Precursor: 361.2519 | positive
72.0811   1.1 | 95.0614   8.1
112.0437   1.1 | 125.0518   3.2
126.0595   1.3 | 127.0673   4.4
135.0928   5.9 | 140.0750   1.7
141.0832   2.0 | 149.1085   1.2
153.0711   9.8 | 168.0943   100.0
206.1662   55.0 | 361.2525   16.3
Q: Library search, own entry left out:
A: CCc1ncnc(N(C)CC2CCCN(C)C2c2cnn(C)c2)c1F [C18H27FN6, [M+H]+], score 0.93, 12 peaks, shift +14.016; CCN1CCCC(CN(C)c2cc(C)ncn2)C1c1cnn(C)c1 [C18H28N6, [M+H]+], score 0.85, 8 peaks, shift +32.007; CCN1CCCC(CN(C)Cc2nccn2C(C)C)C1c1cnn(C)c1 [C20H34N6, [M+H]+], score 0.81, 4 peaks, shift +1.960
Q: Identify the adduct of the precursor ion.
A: [M+H]+
Q: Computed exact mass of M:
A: 360.2438
Q: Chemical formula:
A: C19H29FN6
Q: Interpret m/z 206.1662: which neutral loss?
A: C7H10FN3
Q: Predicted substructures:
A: tertiary amine, piperidine, pyrazole, pyrimidine, aryl fluoride
Q: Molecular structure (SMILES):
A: CCc1ncnc(N(C)CC2CCCN(CC)C2c2cnn(C)c2)c1F
Q: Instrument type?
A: Bruker timsTOF Pro 2
Q: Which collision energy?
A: stepped 20/40/60 eV
Q: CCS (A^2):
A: 187.7
